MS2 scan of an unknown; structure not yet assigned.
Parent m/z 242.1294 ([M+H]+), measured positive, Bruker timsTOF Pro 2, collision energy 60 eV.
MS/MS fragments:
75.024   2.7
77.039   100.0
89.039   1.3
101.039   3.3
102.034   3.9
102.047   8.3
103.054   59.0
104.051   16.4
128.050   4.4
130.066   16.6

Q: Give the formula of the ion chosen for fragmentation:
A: C14H16N3O+
Q: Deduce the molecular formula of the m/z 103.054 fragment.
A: C8H7+
Q: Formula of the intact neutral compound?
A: C14H15N3O
Q: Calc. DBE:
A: 9
Q: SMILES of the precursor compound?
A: Cc1cc(CNCc2ccc(C#N)c(C)c2)on1
